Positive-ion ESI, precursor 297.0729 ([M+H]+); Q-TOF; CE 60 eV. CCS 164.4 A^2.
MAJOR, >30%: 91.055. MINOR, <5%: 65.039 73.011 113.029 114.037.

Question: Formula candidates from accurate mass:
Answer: C13H16N2O2S2 (+1.0 ppm), C7H14Cl2N8O (-3.8 ppm), C11H21O3PS2 (-4.6 ppm); 59 CHNOPSFCl formulas within 10 ppm
Question: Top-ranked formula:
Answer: C13H16N2O2S2
Question: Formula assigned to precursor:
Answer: C13H17N2O2S2+
Question: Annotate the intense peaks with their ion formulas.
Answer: 114.037 C5H8NS+; 91.055 C7H7+
Question: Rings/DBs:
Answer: 7
Question: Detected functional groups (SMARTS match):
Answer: sulfonamide; benzene ring; thiazole
Question: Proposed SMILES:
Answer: Cc1cnc(CCNS(=O)(=O)Cc2ccccc2)s1
